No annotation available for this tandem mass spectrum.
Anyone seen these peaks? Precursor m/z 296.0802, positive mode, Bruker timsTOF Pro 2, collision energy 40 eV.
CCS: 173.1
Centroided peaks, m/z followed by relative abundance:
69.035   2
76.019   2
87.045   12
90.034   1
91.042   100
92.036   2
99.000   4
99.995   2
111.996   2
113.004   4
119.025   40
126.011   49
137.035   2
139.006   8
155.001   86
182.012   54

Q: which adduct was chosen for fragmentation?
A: [M+H]+
Q: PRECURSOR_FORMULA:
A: C13H15ClN3O3+
Q: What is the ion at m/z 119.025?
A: C6H3N2O+
Q: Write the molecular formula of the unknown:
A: C13H14ClN3O3
Q: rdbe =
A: 8
Q: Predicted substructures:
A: pyridine; aryl chloride
Q: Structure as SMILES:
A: CCOC1(c2nnc(-c3ccncc3Cl)o2)CCOC1
